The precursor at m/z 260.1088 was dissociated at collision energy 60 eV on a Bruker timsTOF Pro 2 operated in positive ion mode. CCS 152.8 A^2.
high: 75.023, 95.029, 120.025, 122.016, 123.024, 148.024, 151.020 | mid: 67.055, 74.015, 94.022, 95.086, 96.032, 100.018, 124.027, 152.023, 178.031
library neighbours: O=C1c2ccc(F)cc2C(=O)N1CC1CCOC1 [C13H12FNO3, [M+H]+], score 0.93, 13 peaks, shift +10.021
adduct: [M+H-H2O]+
neutral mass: 277.1114
formula: C15H16FNO3
fragments: 151.020 C8H4FO2+; 123.024 C7H4FO+; 122.016 C7H3FO+; 95.029 C6H4F+; 75.023 C6H3+
smiles: O=C1c2ccc(F)cc2C(=O)N1CC1(O)CCCCC1
name: 5-fluoro-2-[(1-hydroxycyclohexyl)methyl]-2,3-dihydro-1H-isoindole-1,3-dione
